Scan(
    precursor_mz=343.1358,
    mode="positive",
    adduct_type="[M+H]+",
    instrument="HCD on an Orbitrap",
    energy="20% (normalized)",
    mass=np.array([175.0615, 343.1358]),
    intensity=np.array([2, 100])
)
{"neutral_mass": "342.1292", "candidate_formulas": "C18H16F2N4O (-2.0 ppm), C12H24ClFN4O2S (-2.1 ppm), C20H20ClFN2 (-4.0 ppm); 33 CHNOPSFCl formulas within 5 ppm", "formula": "C18H16F2N4O", "groups": "benzene ring, pyridine, piperidine, pyrimidine, aryl fluoride", "smiles": "O=c1[nH]cnc2c(N3CCC(c4ccc(F)c(F)c4)CC3)nccc12"}
